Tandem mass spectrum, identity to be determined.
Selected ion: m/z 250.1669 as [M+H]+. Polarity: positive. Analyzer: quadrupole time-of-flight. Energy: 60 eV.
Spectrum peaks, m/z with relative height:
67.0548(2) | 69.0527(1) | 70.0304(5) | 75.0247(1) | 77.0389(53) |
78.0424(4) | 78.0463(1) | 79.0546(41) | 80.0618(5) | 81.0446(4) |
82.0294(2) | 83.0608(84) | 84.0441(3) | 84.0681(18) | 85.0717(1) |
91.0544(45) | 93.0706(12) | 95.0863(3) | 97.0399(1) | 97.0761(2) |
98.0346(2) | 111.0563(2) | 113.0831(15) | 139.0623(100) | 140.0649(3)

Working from [M+H]+: M = 250.1669 - 1.0073 = 249.1596 Da.
Considering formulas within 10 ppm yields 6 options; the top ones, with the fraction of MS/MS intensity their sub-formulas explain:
C9H20FN5O2 -1.9 ppm, 63%
C12H19N5O +2.7 ppm, 98%
C10H24N3O2P -4.0 ppm, 59%
The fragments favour C12H19N5O (+2.7 ppm; RDBE 6).
Reading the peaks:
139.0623 C5H7N4O+, loss of C7H13N
113.0831 C4H9N4+, loss of C8H11NO
93.0706 C7H9+, loss of C5H11N5O
91.0544 C7H7+, loss of C5H13N5O
84.0681 C4H8N2+, loss of C8H12N3O
83.0608 C4H7N2+, loss of C8H13N3O
79.0546 C6H7+, loss of C6H13N5O
77.0389 C6H5+, loss of C6H15N5O
70.0304 C3H4NO+, loss of C9H16N4
For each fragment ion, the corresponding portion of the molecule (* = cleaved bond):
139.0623 *C(=O)Nc1nnn(C)c1C
113.0831 *Nc1nnn(C)c1C
93.0706 *C1CC2(CCC2)C1
79.0546 *CC1(C*)CCC1
What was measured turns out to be Cc1c(NC(=O)NC2CC3(CCC3)C2)nnn1C, i.e. C12H19N5O.
Isomers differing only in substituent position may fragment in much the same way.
